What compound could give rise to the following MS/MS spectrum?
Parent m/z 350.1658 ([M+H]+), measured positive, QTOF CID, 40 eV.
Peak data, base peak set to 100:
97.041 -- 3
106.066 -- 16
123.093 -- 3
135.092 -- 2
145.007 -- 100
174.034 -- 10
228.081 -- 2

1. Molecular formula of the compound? C16H23N5O2S
2. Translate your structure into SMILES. Cc1ccc(CNC2CCN(S(=O)(=O)c3cnn(C)c3)CC2)nc1
